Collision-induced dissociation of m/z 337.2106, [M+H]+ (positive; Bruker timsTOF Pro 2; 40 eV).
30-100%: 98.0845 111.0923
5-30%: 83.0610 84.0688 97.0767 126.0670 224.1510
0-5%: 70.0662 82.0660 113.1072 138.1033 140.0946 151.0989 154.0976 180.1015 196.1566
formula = C14H24N8O2
smiles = CN(C)c1noc(CN2CCN(Cc3nc(N(C)C)no3)CC2)n1
